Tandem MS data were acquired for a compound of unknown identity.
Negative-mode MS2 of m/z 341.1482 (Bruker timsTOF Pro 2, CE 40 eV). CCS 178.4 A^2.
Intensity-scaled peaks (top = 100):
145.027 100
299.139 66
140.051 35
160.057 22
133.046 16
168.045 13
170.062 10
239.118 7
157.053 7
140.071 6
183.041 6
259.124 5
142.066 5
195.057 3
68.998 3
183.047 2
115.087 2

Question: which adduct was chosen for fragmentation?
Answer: [M-H]-
Question: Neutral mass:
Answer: 342.1555
Question: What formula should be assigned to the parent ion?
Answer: C17H20F3N2O2-
Question: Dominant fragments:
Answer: 299.139 C15H18F3N2O-, 160.057 C10H7FN-, 145.027 C7H4F3-, 140.051 C10H6N-, 133.046 C9H6F-
Question: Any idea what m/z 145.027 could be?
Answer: C7H4F3-
Question: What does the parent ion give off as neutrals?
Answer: C2H2O (ketene) to 299.139
Question: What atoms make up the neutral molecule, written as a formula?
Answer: C17H21F3N2O2
Question: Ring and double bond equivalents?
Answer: 7
Question: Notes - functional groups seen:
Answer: amide; benzene ring; trifluoromethyl
Question: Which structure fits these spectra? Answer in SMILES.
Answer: CC(=O)NC(C(=O)NC1CC1c1ccccc1C(F)(F)F)C(C)C
